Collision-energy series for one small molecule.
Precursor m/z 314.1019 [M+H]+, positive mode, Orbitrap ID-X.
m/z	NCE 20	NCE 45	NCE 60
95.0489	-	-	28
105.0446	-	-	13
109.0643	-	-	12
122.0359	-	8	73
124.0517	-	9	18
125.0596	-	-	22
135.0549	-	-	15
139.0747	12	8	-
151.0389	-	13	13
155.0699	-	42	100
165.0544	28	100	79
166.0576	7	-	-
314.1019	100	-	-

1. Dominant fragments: 165.0544 C9H9O3+; 151.0389 C8H7O3+; 139.0747 C8H11O2+; 125.0596 C7H9O2+; 124.0517 C7H8O2+; 122.0359 C7H6O2+; 109.0643 C7H9O+; 95.0489 C6H7O+
2. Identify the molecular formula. C17H15NO5
3. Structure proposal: N(C(=O)c1cc(OC)cc(OC)c1)c1ccc2c(c1)COC2=O
4. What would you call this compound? 3,5-dimethoxy-N-(1-oxo-1,3-dihydro-2-benzofuran-5-yl)benzamide
